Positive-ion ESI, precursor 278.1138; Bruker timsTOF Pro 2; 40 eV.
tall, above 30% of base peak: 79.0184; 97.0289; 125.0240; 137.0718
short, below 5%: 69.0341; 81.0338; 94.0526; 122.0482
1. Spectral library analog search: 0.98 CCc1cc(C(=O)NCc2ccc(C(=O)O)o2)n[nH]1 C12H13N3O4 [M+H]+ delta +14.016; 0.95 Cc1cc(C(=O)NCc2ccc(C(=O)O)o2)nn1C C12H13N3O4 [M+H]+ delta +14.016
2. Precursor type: [M+H]+
3. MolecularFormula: C13H15N3O4
4. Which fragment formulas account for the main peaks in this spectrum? 137.0718 C7H9N2O+, 125.0240 C6H5O3+, 122.0482 C6H6N2O+, 97.0289 C5H5O2+, 79.0184 C5H3O+
5. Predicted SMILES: CC(C)c1cc(C(=O)NCc2ccc(C(=O)O)o2)n[nH]1
